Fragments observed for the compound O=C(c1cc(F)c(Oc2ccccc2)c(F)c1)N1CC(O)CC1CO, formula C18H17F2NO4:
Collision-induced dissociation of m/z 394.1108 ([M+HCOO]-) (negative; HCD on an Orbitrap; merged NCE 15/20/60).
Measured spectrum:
S, > 30 %	44.998
M, 5–30 %	249.036 326.106 348.105 [C18H16F2NO4-]
W, ≤ 5 %	135.032 205.048 [C12H7F2O-]
